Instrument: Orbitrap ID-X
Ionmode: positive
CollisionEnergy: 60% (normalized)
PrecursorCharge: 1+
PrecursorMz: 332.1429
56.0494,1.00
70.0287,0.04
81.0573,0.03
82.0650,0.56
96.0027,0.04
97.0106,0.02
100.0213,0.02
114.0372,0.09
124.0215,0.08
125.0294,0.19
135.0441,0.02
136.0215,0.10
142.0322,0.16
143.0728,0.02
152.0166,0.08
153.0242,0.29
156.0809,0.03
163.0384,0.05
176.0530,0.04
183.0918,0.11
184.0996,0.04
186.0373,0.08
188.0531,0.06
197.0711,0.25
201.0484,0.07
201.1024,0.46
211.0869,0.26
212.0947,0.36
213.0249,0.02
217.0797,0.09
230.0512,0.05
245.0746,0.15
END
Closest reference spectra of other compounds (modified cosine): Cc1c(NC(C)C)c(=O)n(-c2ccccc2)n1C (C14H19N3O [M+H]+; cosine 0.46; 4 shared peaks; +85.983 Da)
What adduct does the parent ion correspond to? [M+H]+
Formula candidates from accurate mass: C8H23FN7O2PS (+0.2 ppm), C17H21N3O2S (+0.5 ppm), C22H18FNO (-4.9 ppm); 27 CHNOPSFCl formulas within 5 ppm
Candidate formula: C17H21N3O2S
Fragment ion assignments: 201.1024 C12H13N2O+, 153.0242 C7H7NOS+, 56.0494 C3H6N+
Translate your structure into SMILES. Cc1c(CC(=S)N2CCOCC2)c(=O)n(-c2ccccc2)n1C
